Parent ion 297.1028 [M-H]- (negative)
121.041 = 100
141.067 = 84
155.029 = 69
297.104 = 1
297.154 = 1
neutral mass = 298.1100
formula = C12H18N4O3S
fragments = 155.029 C6H7N2OS-, 141.067 C6H9N2O2-, 121.041 C6H5N2O-
smiles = CNC(=O)c1ccsc1NC(=O)NC(C(N)=O)C(C)C
instrument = Orbitrap ID-X
collision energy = NCE 20%
